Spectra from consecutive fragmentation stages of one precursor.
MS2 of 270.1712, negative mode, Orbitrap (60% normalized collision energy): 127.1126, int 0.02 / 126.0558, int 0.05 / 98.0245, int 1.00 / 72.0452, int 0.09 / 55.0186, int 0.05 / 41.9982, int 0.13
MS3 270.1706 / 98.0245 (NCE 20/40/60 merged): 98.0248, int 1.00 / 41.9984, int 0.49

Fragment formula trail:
C14H24NO4-, minus C10H20O2 gives C4H4NO2-
adduct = [M-H]-
formula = C14H25NO4
smiles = OC(=O)CCC(=O)NC(C)C(=O)CCCCCCC
